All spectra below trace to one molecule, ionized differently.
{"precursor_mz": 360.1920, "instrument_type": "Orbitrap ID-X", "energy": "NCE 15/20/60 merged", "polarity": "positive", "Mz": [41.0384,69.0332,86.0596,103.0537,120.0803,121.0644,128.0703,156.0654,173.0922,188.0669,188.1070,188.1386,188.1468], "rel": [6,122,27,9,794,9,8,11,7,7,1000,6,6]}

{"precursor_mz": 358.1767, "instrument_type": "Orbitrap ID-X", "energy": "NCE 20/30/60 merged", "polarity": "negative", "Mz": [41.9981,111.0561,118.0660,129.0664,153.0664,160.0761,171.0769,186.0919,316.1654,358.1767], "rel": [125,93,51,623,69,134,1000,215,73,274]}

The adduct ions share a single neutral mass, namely 359.1847 from 360.1920 as [M+H]+; 359.1840 from 358.1767 as [M-H]-.
1. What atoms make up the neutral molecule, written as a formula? C19H25N3O4
2. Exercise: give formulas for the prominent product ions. from the [M-H]- precursor, 186.0919 C12H12NO-, 171.0769 C7H11N2O3-, 160.0761 C10H10NO-, 129.0664 C5H9N2O2-, 41.9981 CNO-
3. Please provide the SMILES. CC(=O)N1CC(O)CC1C(=O)NC(C)c1ccc(NC(=O)C2CC2)cc1
